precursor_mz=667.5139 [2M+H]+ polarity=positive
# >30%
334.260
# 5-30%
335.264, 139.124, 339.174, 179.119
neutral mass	333.2529
formula	C18H31N5O
precursor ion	C36H63N10O2+
fragments	334.260 C18H32N5O+; 179.119 C10H15N2O+; 139.124 C8H15N2+
smiles	CCC(CC)n1ncc(C(=O)N2CC(N3CCN(C)CC3)C2)c1C
name	1-methyl-4-{1-[5-methyl-1-(pentan-3-yl)-1H-pyrazole-4-carbonyl]azetidin-3-yl}piperazine
instrument	Bruker timsTOF Pro 2
collision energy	40 eV
ccs	266.0
